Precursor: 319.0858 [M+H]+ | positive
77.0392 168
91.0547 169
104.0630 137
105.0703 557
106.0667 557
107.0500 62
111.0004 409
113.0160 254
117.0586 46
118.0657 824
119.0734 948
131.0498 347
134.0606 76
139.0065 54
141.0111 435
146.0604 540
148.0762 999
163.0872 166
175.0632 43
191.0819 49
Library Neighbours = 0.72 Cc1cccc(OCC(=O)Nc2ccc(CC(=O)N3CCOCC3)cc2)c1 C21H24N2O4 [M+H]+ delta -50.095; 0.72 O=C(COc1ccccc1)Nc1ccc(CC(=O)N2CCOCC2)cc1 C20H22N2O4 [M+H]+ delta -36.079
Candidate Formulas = C22H10N2O (-2.5 ppm), C16H15ClN2O3 (+4.4 ppm), C14H17ClF2N2S (+5.1 ppm); 74 CHNOPSFCl formulas within 10 ppm
Formula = C16H15ClN2O3
Fragments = 148.0762 C9H10NO+; 146.0604 C9H8NO+; 119.0734 C8H9N+; 118.0657 C8H8N+; 106.0667 C7H8N+
Smiles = NC(=O)Cc1ccc(NC(=O)COc2ccc(Cl)cc2)cc1
Instrument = Bruker timsTOF Pro 2
Collision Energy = 40 eV
